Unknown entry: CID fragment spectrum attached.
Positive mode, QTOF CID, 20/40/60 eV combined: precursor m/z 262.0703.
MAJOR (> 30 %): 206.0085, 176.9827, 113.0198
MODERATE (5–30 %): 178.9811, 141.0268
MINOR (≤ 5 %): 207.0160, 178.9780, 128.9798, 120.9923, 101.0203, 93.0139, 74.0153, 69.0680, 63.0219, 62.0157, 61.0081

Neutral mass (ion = [M+H-CH3OH]+): 262.0703 + 31.0189 = 293.0892 Da.
Searched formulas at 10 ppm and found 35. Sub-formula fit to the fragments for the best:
C9H16ClN5O4 +0.5 ppm, 65%
C8H16N5O5P +1.1 ppm, 64%
C12H17F2NO3S -1.6 ppm, 96%
C6H18F2N5O2PS +1.9 ppm, 96%
C10H11F4N5O -2.5 ppm, 62%
Parsimony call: C12H17F2NO3S (-1.6 ppm, RDBE 4) beats C6H18F2N5O2PS, which covers the fragments equally but needs more heteroatom kinds.
Fragment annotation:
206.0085 C7H6F2NO2S+, loss of C4H8
176.9827 C6H3F2O2S+, loss of C5H11N
113.0198 C6H3F2+, loss of C5H11NO2S
93.0139 C6H2F+, loss of C5H12FNO2S
69.0680 C5H9+, loss of C6H5F2NO2S
Record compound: 2,3-difluoro-N-(2-methoxy-3-methylbutyl)benzene-1-sulfonamide [C12H17F2NO3S] COC(CNS(=O)(=O)c1cccc(F)c1F)C(C)C
